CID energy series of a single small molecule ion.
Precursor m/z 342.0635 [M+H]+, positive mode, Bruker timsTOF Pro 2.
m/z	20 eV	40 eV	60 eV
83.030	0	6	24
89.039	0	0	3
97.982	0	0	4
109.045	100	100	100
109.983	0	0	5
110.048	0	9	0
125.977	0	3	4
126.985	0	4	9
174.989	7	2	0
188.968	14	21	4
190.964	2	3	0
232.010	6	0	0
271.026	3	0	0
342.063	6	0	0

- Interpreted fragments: 188.968 C6H5O3S2+; 109.045 C7H6F+
- Neutral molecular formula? C15H16FNO3S2
- Candidate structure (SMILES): CCN(Cc1cccc(F)c1)C(=O)c1sccc1S(C)(=O)=O
